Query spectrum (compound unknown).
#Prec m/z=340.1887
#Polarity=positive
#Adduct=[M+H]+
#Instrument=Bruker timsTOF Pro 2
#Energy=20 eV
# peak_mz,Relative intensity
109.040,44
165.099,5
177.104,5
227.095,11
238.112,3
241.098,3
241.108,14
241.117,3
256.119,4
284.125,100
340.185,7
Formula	C17H21N7O
Smiles	Cc1cc(C(=O)Nc2cccc(-c3nnnn3C)c2)nn1C(C)(C)C
Name	1-tert-butyl-5-methyl-N-[3-(1-methyl-1H-1,2,3,4-tetrazol-5-yl)phenyl]-1H-pyrazole-3-carboxamide
